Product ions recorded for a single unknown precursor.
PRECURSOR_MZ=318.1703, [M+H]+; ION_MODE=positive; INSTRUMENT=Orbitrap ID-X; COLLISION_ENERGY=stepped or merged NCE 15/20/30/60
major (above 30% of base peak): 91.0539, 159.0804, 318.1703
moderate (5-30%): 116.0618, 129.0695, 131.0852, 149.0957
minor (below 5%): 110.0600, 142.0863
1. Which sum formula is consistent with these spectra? C18H23NO4
2. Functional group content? carboxylic acid, amide, methoxy, benzene ring, pyrrolidine
3. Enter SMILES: C1CC(COC)(C(=O)O)CN1C(=O)c1ccc2c(c1)CCCC2
